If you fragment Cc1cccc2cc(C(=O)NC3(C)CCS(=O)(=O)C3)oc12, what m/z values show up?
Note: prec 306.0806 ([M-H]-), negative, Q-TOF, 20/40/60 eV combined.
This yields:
m/z (Th),INTENSITY,ion
63.9631,24,O2S-
78.9864,41,CH3O2S-
131.0506,47,C9H7O-
174.0570,12,C10H8NO2-
230.0812,4,
306.0808,100,C15H16NO4S-
